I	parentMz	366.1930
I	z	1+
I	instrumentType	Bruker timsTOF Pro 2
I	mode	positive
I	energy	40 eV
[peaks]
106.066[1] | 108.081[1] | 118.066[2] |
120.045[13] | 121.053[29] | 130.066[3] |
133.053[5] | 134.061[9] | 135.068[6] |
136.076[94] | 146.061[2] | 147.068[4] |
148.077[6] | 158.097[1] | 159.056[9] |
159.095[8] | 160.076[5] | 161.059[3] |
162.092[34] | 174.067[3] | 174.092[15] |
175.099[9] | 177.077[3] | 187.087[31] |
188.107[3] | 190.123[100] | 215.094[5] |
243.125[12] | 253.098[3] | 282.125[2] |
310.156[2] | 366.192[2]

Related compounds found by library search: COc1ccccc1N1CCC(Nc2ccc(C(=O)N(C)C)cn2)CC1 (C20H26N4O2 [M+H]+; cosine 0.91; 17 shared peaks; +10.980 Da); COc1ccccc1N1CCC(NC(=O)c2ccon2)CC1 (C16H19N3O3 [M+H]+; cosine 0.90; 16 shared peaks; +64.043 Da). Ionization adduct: [M+H]+. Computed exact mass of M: 365.1852. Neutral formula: C20H23N5O2. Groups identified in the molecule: methoxy, aniline nitrogen, benzene ring, pyridine, piperidine. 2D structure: COc1ccccc1N1CCC(Nc2ncccc2-c2nc(C)no2)CC1.
